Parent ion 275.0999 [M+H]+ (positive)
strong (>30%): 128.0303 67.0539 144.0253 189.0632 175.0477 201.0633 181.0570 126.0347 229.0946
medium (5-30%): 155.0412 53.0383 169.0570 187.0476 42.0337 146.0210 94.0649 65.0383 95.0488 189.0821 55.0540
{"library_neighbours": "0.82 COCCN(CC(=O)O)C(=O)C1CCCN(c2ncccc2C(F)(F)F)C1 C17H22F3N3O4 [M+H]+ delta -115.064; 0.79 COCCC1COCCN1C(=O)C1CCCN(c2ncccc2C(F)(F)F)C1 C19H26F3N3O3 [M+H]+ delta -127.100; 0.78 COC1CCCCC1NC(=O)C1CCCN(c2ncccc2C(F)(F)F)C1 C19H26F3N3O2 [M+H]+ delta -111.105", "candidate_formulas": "C12H13F3N2O2 (-1.1 ppm), C7H14ClF3N6 (+2.1 ppm), C13H17F2O2P (-2.9 ppm); 14 CHNOPSFCl formulas within 5 ppm", "formula": "C12H13F3N2O2", "smiles": "O=C(O)C1CCCN(c2ncccc2C(F)(F)F)C1", "instrument": "Orbitrap ID-X", "collision_energy": "NCE 60"}
